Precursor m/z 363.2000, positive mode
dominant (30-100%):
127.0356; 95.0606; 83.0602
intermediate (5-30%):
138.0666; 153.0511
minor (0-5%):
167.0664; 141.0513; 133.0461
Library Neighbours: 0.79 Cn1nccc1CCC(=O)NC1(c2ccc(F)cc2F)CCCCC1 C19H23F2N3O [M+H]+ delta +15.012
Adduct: [M+H]+
Formula: C19H24F2N4O
Precursor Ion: C19H25F2N4O+
Fragments: 127.0356 C7H5F2+, 95.0606 C5H7N2+, 83.0602 C4H7N2+
Rdbe: 9
Smiles: Cn1cc(CNC(=O)N2CCC(CCc3ccc(F)cc3F)CC2)cn1
Name: 4-[2-(2,4-difluorophenyl)ethyl]-N-[(1-methyl-1H-pyrazol-4-yl)methyl]piperidine-1-carboxamide
Instrument: Bruker timsTOF Pro 2
Collision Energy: 60 eV
Ccs: 194.9
